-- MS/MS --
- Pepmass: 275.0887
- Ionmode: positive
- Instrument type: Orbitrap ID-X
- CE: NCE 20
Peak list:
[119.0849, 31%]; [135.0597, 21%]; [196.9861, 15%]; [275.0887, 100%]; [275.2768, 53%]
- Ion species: [M+Na]+
- Which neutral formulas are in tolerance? C13H16O5 (-1.2 ppm), C9H12F4N4 (-1.3 ppm), C8H17ClN4O3 (+2.2 ppm), C14H20S2 (-4.6 ppm); 8 CHNOPSFCl formulas within 5 ppm
- Identify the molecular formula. C13H16O5
- Fragment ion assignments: 119.0849 C9H11+
- Assigned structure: O=C(OC)c1cc(C)c(C)c(OC)c1C(=O)OC
